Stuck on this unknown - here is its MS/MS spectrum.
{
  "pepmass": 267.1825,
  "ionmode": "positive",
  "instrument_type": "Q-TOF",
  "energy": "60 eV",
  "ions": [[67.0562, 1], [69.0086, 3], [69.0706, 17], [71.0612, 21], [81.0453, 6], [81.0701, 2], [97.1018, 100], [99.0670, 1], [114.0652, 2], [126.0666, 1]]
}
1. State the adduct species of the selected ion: [M+H]+
2. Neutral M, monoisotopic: 266.1743
3. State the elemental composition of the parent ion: C13H23N4O2+
4. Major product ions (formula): 97.1018 C7H13+, 69.0706 C5H9+, 69.0086 C2HN2O+
5. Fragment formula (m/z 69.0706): C5H9+
6. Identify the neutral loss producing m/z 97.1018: C6H10N4O2
7. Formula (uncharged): C13H22N4O2
8. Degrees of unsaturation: 5
9. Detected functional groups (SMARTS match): amide, aniline nitrogen
10. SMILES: CCC1(C(=O)NCc2nc(N(C)C)no2)CCCC1
11. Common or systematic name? N-{[3-(dimethylamino)-1,2,4-oxadiazol-5-yl]methyl}-1-ethylcyclopentane-1-carboxamide
